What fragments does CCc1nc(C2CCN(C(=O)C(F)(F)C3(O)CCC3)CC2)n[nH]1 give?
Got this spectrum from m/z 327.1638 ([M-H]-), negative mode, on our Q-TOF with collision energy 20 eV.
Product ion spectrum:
intense (30-100%)	257.122	327.163
moderate (5-30%)	179.131	281.142
